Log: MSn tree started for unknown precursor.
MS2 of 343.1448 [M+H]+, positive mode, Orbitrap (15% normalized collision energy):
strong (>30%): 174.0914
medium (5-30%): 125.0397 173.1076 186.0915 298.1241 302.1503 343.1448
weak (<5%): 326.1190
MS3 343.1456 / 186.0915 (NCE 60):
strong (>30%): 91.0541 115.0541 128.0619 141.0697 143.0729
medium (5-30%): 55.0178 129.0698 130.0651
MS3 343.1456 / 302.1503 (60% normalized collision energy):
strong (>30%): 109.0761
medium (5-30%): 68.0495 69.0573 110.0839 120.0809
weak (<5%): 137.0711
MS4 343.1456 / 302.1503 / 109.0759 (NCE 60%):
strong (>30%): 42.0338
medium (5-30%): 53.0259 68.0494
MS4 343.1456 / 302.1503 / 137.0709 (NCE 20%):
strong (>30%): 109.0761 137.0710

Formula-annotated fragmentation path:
C19H20FN2O3+, minus C7H8FNO2 gives C12H12NO+
Question: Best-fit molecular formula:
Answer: C19H19FN2O3
Question: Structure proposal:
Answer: O=C(COc1ccc(F)cc1)NC1CCC(=O)NC1c1ccccc1
